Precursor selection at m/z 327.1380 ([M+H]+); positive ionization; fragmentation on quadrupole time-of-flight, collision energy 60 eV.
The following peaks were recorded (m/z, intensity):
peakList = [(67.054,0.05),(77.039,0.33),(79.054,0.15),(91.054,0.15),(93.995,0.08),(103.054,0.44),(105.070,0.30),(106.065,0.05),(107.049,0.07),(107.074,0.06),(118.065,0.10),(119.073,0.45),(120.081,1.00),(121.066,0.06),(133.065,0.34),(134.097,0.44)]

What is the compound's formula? C15H22N2O4S. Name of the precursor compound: 3-[4-(methylsulfamoyl)phenyl]-N-[(oxolan-3-yl)methyl]propanamide. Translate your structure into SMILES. CNS(=O)(=O)c1ccc(CCC(=O)NCC2CCOC2)cc1.
